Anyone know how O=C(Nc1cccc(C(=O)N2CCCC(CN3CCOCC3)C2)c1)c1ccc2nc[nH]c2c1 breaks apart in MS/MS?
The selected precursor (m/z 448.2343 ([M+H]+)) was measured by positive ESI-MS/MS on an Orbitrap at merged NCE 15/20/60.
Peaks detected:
S 30-100%: 448.2342, 264.0768, 236.0820, 145.0396
M 5-30%: 218.0715, 100.0756
W 0-5%: 209.0711, 208.0871, 121.0284, 120.0443
